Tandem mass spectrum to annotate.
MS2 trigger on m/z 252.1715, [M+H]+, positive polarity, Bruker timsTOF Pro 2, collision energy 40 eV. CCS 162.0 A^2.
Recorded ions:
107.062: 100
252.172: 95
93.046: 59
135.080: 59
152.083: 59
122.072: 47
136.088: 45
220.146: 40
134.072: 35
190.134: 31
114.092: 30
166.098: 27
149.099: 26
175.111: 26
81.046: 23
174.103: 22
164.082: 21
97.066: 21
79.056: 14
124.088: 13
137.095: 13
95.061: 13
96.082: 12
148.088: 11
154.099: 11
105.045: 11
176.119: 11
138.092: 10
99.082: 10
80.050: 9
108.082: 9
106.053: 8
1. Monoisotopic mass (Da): 251.1634
2. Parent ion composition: C13H22N3O2+
3. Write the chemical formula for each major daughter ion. 152.083 C7H10N3O+; 107.062 C6H7N2+; 93.046 C5H5N2+
4. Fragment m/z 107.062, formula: C6H7N2+
5. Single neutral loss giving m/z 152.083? C6H12O
6. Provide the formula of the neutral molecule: C13H21N3O2
7. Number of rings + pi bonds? 5
8. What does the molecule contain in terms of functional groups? methoxy; aniline nitrogen; pyrimidine
9. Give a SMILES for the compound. COCc1nc(C)cc(NCCC2CCOC2)n1
